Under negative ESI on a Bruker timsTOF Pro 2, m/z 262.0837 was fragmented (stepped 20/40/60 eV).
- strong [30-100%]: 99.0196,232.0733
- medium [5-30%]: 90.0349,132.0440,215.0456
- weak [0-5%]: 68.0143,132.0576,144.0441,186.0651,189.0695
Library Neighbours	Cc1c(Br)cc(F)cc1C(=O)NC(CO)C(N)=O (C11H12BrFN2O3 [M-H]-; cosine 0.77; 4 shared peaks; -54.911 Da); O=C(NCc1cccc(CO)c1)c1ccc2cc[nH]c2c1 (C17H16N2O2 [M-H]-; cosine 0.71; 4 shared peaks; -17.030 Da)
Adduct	[M-H]-
Formula	C12H13N3O4
Neutral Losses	CH2O (formaldehyde) to 232.0733
Smiles	Cc1ccc2oc(C(=O)NC(CO)C(N)=O)cc2n1
Name	(2S)-3-hydroxy-2-({5-methylfuro[3,2-b]pyridin-2-yl}formamido)propanamide
